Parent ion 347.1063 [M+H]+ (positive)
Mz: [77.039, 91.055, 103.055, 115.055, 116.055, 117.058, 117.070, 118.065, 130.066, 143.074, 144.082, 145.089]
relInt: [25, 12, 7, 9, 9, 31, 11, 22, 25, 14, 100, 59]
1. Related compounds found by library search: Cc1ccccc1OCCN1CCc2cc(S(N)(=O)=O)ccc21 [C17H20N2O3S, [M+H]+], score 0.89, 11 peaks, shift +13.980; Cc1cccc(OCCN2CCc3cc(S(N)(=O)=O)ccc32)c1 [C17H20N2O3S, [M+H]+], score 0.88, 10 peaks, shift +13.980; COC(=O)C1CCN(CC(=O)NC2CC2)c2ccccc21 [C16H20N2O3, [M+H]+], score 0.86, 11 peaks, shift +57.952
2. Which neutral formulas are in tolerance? C17H18N2O4S (+0.9 ppm), C16H20ClFO5 (+2.0 ppm), C14H20Cl2N4O2 (+7.8 ppm); 93 CHNOPSFCl formulas within 10 ppm
3. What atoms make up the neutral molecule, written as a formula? C17H18N2O4S
4. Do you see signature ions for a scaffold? 91.055 = benzyl/tropylium; 77.039 = phenyl
5. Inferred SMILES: O(c1ccccc1)C(C)C(=O)N1CCc2ccc(S(N)(=O)=O)cc21
6. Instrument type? Bruker timsTOF Pro 2
7. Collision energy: 60 eV
8. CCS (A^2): 185.9
